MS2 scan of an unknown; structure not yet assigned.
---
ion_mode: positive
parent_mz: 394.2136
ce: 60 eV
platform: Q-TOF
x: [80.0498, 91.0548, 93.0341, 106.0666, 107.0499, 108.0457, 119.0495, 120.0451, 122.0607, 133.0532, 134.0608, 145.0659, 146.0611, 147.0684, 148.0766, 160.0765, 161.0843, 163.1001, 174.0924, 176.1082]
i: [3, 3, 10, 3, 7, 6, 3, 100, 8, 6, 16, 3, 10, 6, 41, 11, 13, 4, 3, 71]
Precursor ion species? [M+H]+. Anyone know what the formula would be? C23H27N3O3. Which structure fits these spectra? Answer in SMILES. CC1(C)CN(CC(=O)NCc2cccc(C(=O)NC3CC3)c2)c2ccccc2O1.
